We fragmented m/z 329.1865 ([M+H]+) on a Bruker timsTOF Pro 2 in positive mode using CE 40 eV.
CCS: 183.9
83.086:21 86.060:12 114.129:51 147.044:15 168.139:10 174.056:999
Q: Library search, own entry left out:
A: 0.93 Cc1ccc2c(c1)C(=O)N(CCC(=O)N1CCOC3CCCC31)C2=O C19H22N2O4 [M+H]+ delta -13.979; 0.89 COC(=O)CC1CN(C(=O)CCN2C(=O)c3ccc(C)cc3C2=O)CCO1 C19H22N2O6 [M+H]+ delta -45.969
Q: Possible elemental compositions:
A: C19H24N2O3 (+1.6 ppm), C9H22F2N8O3 (+2.8 ppm), C11H28N4O5S (+3.6 ppm), C18H29ClO3 (-4.0 ppm), C17H23F3N2O (+9.1 ppm); 37 CHNOPSFCl formulas within 10 ppm
Q: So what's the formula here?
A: C19H24N2O3
Q: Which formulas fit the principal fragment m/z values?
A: 174.056 C10H8NO2+, 114.129 C7H16N+
Q: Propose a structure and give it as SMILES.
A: Cc1ccc2c(c1)C(=O)N(CCC(=O)N(C)CC1CCCC1)C2=O
